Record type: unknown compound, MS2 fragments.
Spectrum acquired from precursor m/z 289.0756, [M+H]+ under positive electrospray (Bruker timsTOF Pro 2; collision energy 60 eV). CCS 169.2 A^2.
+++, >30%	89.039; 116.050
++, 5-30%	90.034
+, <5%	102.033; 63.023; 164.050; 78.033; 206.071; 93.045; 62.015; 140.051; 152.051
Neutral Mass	288.0681
Precursor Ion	C13H13N4O2S+
Fragments	164.050 C12H6N+; 116.050 C8H6N+; 102.033 C7H4N+; 90.034 C6H4N+; 89.039 C7H5+; 63.023 C5H3+
Formula	C13H12N4O2S
Rdbe	10
Groups	aniline nitrogen; nitrile; sulfonamide; benzene ring; pyridine
Smiles	N#Cc1ccc(CNc2ncccc2S(N)(=O)=O)cc1
